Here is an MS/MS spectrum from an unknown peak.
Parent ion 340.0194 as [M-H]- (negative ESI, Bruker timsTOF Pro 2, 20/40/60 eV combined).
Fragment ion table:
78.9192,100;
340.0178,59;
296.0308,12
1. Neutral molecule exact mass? 341.0263
2. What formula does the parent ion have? C14H15BrNO4-
3. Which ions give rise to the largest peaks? 296.0308 C13H15BrNO2-, 78.9192 Br-
4. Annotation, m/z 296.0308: C13H15BrNO2-
5. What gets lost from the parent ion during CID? CO2 (carbon dioxide) to 296.0308
6. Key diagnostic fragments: 78.9192 = bromide
7. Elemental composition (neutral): C14H16BrNO4
8. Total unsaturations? 7
9. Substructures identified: carboxylic acid, amide, benzene ring, aryl bromide
10. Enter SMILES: CC1(C)CC(NC(=O)c2cc(Br)cc(C(=O)O)c2)CO1
